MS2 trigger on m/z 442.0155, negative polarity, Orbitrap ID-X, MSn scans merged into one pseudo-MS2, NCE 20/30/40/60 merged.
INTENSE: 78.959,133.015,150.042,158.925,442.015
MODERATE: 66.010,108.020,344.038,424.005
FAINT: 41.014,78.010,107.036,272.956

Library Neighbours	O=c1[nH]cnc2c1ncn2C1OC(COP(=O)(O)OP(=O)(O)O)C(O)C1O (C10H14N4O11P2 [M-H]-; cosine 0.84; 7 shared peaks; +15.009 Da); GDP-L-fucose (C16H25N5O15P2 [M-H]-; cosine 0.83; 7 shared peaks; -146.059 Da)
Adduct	[M-H]-
Neutral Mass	443.0243
Formula	C10H15N5O11P2
Class	Purine ribonucleotides
Np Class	Carbohydrates / Nucleosides
Smiles	C1(O)C(COP(=O)(O)OP(=O)(O)O)OC(n2cnc3c(=O)nc(N)[nH]c32)C1O
Name	Guanosine Diphosphate
Main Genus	Homo
